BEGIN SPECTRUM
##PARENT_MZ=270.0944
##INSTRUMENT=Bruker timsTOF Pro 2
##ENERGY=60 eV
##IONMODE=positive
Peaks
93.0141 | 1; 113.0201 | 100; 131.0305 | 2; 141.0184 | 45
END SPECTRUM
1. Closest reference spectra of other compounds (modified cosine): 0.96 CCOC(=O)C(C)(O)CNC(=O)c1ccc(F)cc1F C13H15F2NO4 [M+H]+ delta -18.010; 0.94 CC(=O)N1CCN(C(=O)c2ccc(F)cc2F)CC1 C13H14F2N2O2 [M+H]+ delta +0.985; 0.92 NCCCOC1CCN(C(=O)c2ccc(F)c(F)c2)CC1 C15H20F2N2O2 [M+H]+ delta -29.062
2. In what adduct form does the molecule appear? [M+H]+
3. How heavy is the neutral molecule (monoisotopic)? 269.0863
4. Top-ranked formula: C13H13F2NO3
5. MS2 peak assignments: 113.0201 C6H3F2+
6. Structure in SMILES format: Fc1ccc(F)c(C(=O)N2CCCCC2C(=O)O)c1
7. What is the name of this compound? (2R)-1-(2,5-difluorobenzoyl)piperidine-2-carboxylic acid
